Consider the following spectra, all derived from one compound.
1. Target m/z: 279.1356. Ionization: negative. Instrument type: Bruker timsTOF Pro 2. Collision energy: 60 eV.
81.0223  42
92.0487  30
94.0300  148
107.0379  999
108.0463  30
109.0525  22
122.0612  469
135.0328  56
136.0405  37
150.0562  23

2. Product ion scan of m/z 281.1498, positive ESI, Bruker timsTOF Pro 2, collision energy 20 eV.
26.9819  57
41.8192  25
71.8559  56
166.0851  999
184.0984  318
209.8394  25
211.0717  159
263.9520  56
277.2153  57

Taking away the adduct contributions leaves 280.1429 from 279.1356 as [M-H]-; 280.1425 from 281.1498 as [M+H]+.
{"formula": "C14H20N2O4", "fragments": "from the [M-H]- precursor, 135.0328 C7H5NO2-; 122.0612 C7H8NO-; 107.0379 C6H5NO-; 94.0300 C5H4NO-; 81.0223 C4H3NO-", "smiles": "CCC(CC)c1cc(C(=O)N(CC(=O)O)C2CC2)on1"}
